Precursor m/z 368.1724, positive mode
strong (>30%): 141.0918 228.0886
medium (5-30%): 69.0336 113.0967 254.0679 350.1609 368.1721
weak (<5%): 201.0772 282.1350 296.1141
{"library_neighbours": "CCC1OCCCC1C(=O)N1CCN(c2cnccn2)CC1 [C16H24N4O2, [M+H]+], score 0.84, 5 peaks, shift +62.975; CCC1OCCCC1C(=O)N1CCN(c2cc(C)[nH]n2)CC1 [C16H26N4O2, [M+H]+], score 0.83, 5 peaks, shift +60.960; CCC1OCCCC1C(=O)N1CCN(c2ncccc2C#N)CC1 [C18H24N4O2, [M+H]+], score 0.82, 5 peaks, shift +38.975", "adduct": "[M+H]+", "neutral_mass": "367.1644", "formula": "C19H21N5O3", "neutral_losses": "H2O (water) to 350.1609", "smiles": "CC(C)C1OCCC1C(=O)Nc1ccccc1-n1ncc2c(=O)[nH]cnc21", "instrument": "Bruker timsTOF Pro 2", "collision_energy": "20 eV", "ccs": "188.3"}
